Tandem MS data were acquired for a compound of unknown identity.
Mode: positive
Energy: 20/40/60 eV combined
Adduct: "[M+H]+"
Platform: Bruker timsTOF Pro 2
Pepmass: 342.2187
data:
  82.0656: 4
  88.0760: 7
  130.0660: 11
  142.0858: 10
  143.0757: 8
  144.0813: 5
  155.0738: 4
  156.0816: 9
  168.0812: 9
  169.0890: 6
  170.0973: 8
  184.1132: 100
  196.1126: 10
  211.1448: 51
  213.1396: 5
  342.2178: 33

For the [M+H]+ case the neutral comes to 342.2187 - 1.0073 = 341.2114 Da.
27 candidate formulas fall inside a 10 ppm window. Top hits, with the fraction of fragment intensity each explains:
C11H29FN7O2P +2.9 ppm, 73%
C20H27N3O2 +3.2 ppm, 97%
C10H25F2N9O2 +4.4 ppm, 89%
C25H27N -8.6 ppm, 67%
Formula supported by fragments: C20H27N3O2, +3.2 ppm, RDBE 9.
The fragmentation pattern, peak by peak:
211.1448 C11H19N2O2+, loss of C9H9N
196.1126 C14H14N+, loss of C6H14N2O2
184.1132 C13H14N+, loss of C7H14N2O2
168.0812 C12H10N+, loss of C8H18N2O2
156.0816 C11H10N+, loss of C9H18N2O2
142.0858 C7H12NO2+, loss of C13H16N2
130.0660 C9H8N+, loss of C11H20N2O2
Fragment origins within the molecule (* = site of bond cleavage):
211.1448 *CCCCN(*)CCC(=O)N1CCOCC1
184.1132 *CCCCC(*)c1cc2ccccc2[nH]1
168.0812 *CCCC(*)c1cc2ccccc2[nH]1
156.0816 *CCC(*)c1cc2ccccc2[nH]1
The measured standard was 3-[2-(1H-indol-2-yl)piperidin-1-yl]-1-(morpholin-4-yl)propan-1-one (C20H27N3O2), SMILES O=C(CCN1CCCCC1c1cc2ccccc2[nH]1)N1CCOCC1.
